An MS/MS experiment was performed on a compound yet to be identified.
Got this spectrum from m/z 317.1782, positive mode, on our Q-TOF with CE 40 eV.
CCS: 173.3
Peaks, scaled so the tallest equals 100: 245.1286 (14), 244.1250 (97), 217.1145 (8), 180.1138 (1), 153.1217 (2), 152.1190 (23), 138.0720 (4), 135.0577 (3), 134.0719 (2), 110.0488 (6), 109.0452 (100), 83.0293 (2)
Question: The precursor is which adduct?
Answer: [M+H]+
Question: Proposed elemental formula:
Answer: C17H21FN4O
Question: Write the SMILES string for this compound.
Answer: CN(C)C(=O)C1c2cnn(C)c2CCN1Cc1cccc(F)c1
